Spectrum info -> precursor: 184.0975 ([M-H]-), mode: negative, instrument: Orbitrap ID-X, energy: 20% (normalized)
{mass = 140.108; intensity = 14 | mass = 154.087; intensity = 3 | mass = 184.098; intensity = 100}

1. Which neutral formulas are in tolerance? C9H15NO3 (-2.3 ppm)
2. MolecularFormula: C9H15NO3
3. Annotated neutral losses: CO2 (carbon dioxide) to 140.108
4. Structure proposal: CC(C)CN1CC(C(=O)O)CC1=O
